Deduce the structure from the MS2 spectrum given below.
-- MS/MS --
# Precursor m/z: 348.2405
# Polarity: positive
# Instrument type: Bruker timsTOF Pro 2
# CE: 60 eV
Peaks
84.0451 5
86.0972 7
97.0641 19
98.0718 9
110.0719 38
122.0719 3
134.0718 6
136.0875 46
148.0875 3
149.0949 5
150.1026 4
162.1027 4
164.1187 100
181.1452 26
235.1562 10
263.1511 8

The [M+H]+ assignment implies a neutral mass of 348.2405 - 1.0073 = 347.2332 Da.
Filtering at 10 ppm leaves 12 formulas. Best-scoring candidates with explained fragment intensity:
C18H29N5O2 +3.2 ppm, 100%
C13H27F2N9 -7.3 ppm, 90%
C23H29N3 -8.4 ppm, 83%
The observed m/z 84.0451 matches C4H6NO+, which is contained in C18H29N5O2 and absent from C13H27F2N9.
The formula C18H29N5O2 best accounts for the observed fragments, at +3.2 ppm and RDBE 7.
Candidate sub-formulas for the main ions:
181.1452 C9H17N4+, loss of C9H13NO2
164.1187 C9H14N3+, loss of C9H16N2O2
136.0875 C7H10N3+, loss of C11H20N2O2
110.0719 C5H8N3+, loss of C13H22N2O2
97.0641 C6H9O+, loss of C12H21N5O
Interpreted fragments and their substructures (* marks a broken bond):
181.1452 *N1CCC(Cc2nncn2C)CC1
164.1187 *CCC(CC*)Cc1nncn1C
110.0719 *C(*)Cc1nncn1C
Output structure O=C(C1CC(=O)N(CC(C)C)C1)N1CCC(Cc2nncn2C)CC1, formula C18H29N5O2.
